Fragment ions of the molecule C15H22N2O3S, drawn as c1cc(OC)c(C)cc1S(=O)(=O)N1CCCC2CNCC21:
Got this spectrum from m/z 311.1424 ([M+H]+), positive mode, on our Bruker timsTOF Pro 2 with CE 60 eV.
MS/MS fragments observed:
77.039, 36; 78.046, 13; 80.049, 13; 82.065, 15; 84.081, 26; 91.055, 100; 94.066, 19; 95.073, 9; 96.081, 39; 105.034, 15; 106.041, 19; 137.060, 11
Collision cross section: 174.1
